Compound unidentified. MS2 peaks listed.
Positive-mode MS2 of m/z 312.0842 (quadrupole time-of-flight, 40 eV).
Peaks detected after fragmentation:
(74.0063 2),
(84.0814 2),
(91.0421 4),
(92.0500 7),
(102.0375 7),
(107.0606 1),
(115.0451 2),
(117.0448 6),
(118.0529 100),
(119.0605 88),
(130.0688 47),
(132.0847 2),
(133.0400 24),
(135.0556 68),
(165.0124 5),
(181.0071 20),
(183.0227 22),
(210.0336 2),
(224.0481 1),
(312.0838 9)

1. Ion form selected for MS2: [M+H]+
2. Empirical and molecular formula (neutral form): C13H17N3O2S2
3. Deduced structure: S(=O)(=O)(c1c[nH]c2ncccc12)N1CCSC(C)(C)C1
4. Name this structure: 2,2-dimethyl-4-{1H-pyrrolo[2,3-b]pyridine-3-sulfonyl}thiomorpholine
